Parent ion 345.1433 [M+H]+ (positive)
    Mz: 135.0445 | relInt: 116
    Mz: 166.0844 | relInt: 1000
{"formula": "C16H19F3N2O3", "fragments": "166.0844 C7H11F3N+; 135.0445 C8H7O2+", "groups": "amide; tertiary amine; benzene ring; piperidine; trifluoromethyl", "name": "N-[(1,3-dioxaindan-4-yl)methyl]-2-[4-(trifluoromethyl)piperidin-1-yl]acetamide", "smiles": "O=C(CN1CCC(C(F)(F)F)CC1)NCc1cccc2c1OCO2", "instrument": "Bruker timsTOF Pro 2", "collision_energy": "40 eV"}
